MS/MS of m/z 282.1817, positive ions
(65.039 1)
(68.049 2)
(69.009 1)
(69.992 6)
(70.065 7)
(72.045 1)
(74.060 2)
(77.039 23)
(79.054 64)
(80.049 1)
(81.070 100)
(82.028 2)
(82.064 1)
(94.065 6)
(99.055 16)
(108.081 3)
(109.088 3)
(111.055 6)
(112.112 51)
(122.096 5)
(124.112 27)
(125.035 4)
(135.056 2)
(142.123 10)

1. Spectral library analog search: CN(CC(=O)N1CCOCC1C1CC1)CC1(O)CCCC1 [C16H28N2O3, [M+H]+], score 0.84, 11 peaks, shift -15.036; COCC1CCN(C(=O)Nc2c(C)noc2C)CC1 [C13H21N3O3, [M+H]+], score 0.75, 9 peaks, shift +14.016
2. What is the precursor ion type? [M+H]+
3. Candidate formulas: C14H23N3O3 (+1.7 ppm), C13H28ClNO3 (-4.8 ppm), C14H26ClF2N (+8.0 ppm); 10 CHNOPSFCl formulas within 10 ppm
4. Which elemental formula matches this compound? C14H23N3O3
5. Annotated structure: Cc1cc(NC(=O)CCN(C)CC2(O)CCCC2)no1
6. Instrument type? Bruker timsTOF Pro 2
7. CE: 60 eV
8. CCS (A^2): 168.0
